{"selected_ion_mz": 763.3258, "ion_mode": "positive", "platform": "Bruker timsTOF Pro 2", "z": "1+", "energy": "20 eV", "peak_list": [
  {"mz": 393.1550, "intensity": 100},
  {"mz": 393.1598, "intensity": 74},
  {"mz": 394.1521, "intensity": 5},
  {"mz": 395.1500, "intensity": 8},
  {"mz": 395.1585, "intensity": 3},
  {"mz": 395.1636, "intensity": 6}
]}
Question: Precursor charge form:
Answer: [2M+Na]+
Question: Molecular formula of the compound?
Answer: C16H26N4O4S
Question: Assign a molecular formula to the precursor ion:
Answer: C32H52N8NaO8S2+
Question: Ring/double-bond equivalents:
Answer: 6
